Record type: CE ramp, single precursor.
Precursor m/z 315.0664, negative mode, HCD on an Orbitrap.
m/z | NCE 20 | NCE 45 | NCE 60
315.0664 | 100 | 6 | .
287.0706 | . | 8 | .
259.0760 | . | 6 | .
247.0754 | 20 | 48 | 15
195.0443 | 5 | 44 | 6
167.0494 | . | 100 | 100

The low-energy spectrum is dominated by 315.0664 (C20H11O4-), the high-energy spectrum by 167.0494 (C12H7O-).
Adduct: [M-H]-
Formula: C20H12O4
Smiles: O=C(Oc1ccccc1)c1cc2c(ccc3ccccc32)oc1=O
